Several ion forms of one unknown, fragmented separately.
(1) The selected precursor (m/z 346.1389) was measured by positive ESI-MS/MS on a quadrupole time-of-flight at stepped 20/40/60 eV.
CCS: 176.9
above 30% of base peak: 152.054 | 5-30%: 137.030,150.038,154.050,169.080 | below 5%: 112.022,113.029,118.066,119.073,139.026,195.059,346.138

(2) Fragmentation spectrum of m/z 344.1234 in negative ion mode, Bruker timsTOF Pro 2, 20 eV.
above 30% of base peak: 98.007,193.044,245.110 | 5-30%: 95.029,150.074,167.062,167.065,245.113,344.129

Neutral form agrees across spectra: 345.1316 from 346.1389 as [M+H]+; 345.1307 from 344.1234 as [M-H]-.
FORMULA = C18H20FN3OS
FRAGMENTS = from the [M-H]- precursor, 245.110 C14H14FN2O-, 193.044 C9H9N2OS-, 167.065 C8H11N2S-, 98.007 C4H4NS-
SMILES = Cc1csc(C(NC(=O)NC2(c3cccc(F)c3)CC2)C2CC2)n1
NAME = 1-[cyclopropyl(4-methyl-1,3-thiazol-2-yl)methyl]-3-[1-(3-fluorophenyl)cyclopropyl]urea
